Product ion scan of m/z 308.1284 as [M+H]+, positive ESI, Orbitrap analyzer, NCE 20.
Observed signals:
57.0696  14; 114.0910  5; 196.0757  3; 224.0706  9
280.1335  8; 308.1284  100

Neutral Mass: 307.1208
Candidate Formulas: C19H17NO3 (+0.9 ppm), C17H19F2NS (+1.6 ppm), C7H17F4N7S (+2.9 ppm); 18 CHNOPSFCl formulas within 5 ppm
Formula: C19H17NO3
Diagnostic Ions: 57.0696 = butyl cation
Rdbe: 12
Class: Phenanthraquinones
Groups: amide; ketone; benzene ring
Smiles: CC(C)(C)C(=O)Nc1ccc2c(c1)C(=O)C(=O)c1ccccc1-2
Name: Propanamide, N-(9,10-dihydro-9,10-dioxo-2-phenanthrenyl)-2,2-dimethyl-
